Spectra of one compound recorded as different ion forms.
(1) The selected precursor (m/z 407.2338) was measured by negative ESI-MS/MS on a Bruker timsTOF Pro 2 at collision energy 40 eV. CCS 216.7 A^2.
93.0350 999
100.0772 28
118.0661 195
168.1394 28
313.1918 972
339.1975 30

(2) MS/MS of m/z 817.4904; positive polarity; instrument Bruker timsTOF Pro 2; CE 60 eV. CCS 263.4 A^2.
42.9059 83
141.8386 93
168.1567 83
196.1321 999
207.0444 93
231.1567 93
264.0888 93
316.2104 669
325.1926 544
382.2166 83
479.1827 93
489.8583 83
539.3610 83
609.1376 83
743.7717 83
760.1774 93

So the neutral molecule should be 408.2411 from 407.2338 as [M-H]-; 408.2416 from 817.4904 as [2M+H]+.
Based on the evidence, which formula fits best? C25H32N2O3
Peak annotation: from the [2M+H]+ precursor, 325.1926 C20H25N2O2+, 196.1321 C11H18NO2+
Any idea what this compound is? 1-(2,2-dimethylpropanoyl)-N-{[4-(phenoxymethyl)phenyl]methyl}piperidine-4-carboxamide
Tentative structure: CC(C)(C)C(=O)N1CCC(C(=O)NCc2ccc(COc3ccccc3)cc2)CC1
